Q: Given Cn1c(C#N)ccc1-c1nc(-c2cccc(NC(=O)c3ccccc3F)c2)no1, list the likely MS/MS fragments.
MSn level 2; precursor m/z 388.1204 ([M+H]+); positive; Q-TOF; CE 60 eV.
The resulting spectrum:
75.0235 3, 78.0344 20, 95.0296 17, 105.0453 18, 123.0247 30, 133.0403 100
